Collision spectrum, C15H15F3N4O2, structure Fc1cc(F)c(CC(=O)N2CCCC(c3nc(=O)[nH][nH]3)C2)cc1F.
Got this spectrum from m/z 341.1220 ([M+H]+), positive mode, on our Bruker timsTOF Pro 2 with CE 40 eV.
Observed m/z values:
|mz|Abund|
|---|---|
|98.036|4|
|125.071|3|
|138.066|4|
|140.082|100|
|145.026|61|
|152.082|6|
|167.094|2|
|169.109|55|
Collision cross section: 170.7
